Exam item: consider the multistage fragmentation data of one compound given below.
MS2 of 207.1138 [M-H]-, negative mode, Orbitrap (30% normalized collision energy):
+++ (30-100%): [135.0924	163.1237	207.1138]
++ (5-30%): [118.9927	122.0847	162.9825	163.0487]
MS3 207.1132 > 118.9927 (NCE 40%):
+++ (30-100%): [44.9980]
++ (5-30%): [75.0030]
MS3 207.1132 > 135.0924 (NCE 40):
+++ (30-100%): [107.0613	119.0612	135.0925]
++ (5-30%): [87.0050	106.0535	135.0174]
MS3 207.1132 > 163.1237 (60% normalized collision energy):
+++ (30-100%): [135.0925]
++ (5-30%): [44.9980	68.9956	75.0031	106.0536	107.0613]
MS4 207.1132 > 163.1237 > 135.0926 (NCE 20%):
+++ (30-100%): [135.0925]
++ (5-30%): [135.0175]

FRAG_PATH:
C11H15N2O2- -(C3H4O2)-> C8H11N2-
C11H15N2O2- -(CO2)-> C10H15N2- -(C2H4)-> C8H11N2-
FORMULA	C11H16N2O2
SMILES	CC(C)c1nc2c([nH]1)CC(C(=O)O)CC2
